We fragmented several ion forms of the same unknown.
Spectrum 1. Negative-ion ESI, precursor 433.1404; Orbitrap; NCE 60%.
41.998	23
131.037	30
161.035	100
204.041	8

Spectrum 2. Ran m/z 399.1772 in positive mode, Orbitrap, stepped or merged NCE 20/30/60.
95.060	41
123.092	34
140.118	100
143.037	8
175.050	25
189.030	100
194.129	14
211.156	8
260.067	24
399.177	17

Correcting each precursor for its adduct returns 398.1710 from 433.1404 as [M+Cl]-; 398.1699 from 399.1772 as [M+H]+.
1. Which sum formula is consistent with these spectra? C19H22N6O4
2. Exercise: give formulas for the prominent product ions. from the [M+H]+ precursor, 189.030 C9H5N2O3+, 175.050 C9H7N2O2+, 140.118 C7H14N3+, 123.092 C7H11N2+, 95.060 C5H7N2+
3. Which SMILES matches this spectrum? Cc1[nH]ncc1CCCNC(=O)CCNC(=O)c1cc2cccc([N+](=O)[O-])c2[nH]1
